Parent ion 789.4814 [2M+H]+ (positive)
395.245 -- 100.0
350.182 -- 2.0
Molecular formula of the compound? C23H30N4O2. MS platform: Bruker timsTOF Pro 2. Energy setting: 40 eV. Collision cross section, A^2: 271.2.
